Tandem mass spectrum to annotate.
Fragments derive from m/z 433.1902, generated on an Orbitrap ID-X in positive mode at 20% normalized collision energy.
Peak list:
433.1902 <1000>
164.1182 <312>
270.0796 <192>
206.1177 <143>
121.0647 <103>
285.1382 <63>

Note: [M+H]+ assumed; M = 433.1902 - 1.0073 = 432.1829 Da.
84 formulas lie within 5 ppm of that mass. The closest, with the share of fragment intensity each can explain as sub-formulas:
C24H25ClN6 0.0 ppm, 100%
C13H24N10O7 0.0 ppm, 100%
C21H28N4O4S -0.5 ppm, 100%
Coverage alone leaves C21H28N4O4S and C24H25ClN6 tied. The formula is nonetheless C21H28N4O4S (-0.5 ppm, RDBE 10).
With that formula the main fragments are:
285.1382 C12H21N4O2S+, loss of C9H8O2
270.0796 C12H16NO4S+, loss of C9H13N3
206.1177 C12H16NO2+, loss of C9H13N3O2S
164.1182 C9H14N3+, loss of C12H15NO4S
121.0647 C8H9O+, loss of C13H20N4O3S; methoxybenzyl
The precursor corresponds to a C21H28N4O4S species with structure C(C(=O)NCCCS(=O)(=O)N1CCN(c2ccccn2)CC1)c1ccc(OC)cc1.
